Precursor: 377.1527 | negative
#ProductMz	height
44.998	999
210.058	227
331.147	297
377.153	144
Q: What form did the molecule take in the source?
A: [M+HCOO]-
Q: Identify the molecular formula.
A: C18H24N2O2S
Q: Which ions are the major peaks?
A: 331.147 C18H23N2O2S-; 210.058 C10H12NO2S-
Q: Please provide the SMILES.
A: N(C(=O)NCCC(CCO)c1cccs1)c1ccc(C)c(C)c1
Q: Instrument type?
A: Orbitrap ID-X
Q: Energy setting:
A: 15% (normalized)
